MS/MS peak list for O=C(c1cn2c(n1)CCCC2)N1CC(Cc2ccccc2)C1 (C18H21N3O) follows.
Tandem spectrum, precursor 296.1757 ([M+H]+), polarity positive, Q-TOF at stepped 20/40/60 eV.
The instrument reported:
m/z  intensité  attribution
94.065  3
107.024  13  C5H3N2O+
121.076  4  C7H9N2+
149.071  100  C8H9N2O+
296.177  43  C18H22N3O+
Ion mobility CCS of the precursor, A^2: 176.1
